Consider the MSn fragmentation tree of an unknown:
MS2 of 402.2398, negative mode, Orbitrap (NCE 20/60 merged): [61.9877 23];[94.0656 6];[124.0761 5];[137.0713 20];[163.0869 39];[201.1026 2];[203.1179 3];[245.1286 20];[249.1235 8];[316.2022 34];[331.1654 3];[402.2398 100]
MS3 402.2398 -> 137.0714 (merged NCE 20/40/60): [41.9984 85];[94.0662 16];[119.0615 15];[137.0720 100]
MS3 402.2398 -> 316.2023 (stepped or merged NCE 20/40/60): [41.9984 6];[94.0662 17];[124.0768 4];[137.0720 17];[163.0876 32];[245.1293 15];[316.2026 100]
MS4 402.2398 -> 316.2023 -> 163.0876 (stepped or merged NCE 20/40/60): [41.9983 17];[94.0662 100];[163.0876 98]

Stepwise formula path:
C22H32N3O4- -(C15H23NO3)-> C7H9N2O-
C22H32N3O4- -(C4H6O2)-> C18H26N3O2- -(C9H15NO)-> C9H11N2O-
1. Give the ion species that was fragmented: [M-H]-
2. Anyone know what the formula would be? C22H33N3O4
3. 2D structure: Cc1[nH]c(C(=O)N2CCC(CC(=O)N3CCCC3)CC2)c(C)c1C(=O)OC(C)C
4. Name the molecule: PROPAN-2-YL 2,4-DIMETHYL-5-{4-[2-OXO-2-(PYRROLIDIN-1-YL)ETHYL]PIPERIDINE-1-CARBONYL}-1H-PYRROLE-3-CARBOXYLATE
